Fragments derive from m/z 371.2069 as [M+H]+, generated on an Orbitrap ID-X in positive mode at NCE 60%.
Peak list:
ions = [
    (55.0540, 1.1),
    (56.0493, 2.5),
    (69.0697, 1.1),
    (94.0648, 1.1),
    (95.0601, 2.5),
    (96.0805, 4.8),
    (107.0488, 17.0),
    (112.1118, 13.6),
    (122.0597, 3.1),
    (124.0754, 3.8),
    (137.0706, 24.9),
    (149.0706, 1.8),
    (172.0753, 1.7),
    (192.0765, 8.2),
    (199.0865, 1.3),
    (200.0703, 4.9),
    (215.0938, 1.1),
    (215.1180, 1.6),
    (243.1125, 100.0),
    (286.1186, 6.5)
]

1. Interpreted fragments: 286.1186 C15H16N3O3+; 243.1125 C14H15N2O2+; 200.0703 C12H10NO2+; 192.0765 C9H10N3O2+; 137.0706 C7H9N2O+; 112.1118 C7H14N+; 107.0488 C7H7O+; 96.0805 C6H10N+
2. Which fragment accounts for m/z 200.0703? C12H10NO2+
3. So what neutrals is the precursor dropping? C5H11N (piperidine) to 286.1186
4. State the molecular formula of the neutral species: C20H26N4O3
5. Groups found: lactam; phenol; tertiary amine; urea; benzene ring; piperidine
6. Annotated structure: CN1C(=O)NC(c2ccc(O)cc2)C2=C1CN(CCN1CCCCC1)C2=O
